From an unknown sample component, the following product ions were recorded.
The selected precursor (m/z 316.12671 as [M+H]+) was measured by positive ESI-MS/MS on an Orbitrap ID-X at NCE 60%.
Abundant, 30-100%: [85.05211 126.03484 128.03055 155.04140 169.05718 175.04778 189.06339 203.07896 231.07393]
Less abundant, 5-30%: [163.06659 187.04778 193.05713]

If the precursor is [M+H]+, then M = 316.12671 - 1.0073 = 315.1194 Da.
5 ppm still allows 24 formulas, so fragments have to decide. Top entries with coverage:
C14H16F3N3O2 -0.1 ppm, 100%
C9H22N3O7P -0.3 ppm, 66%
C9H22FN5O2S2 -1.5 ppm, 63%
C7H13F4N9O +4.8 ppm, 70%
C11H17N5O6 +4.9 ppm, 76%
C14H16F3N3O2 accounts for m/z 163.06659 as C9H8FN2+, something the runner-up C11H17N5O6 cannot do.
Record: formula C14H16F3N3O2; mass accuracy -0.1 ppm; RDBE 7; chosen by fragment support.
Reading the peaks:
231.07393 C10H10F3N2O+, loss of C4H7NO
203.07896 C9H10F3N2+, loss of C5H7NO2
189.06339 C8H8F3N2+, loss of C6H9NO2
187.04778 C8H6F3N2+, loss of C6H11NO2
175.04778 C7H6F3N2+, loss of C7H11NO2
169.05718 C8H7F2N2+, loss of C6H10FNO2
155.04140 C7H5F2N2+, loss of C7H12FNO2
128.03055 C6H4F2N+, loss of C8H13FN2O2
85.05211 C4H7NO+, loss of C10H10F3N2O
Bond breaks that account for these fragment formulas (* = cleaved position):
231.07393 *C1CN(c2ncccc2C(F)(F)F)CCO1
203.07896 *CCN(C*)c1ncccc1C(F)(F)F
85.05211 *C(=O)NC1CC1
The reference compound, C(=O)(NC1CC1)C1CN(c2ncccc2C(F)(F)F)CCO1, has the formula C14H16F3N3O2.
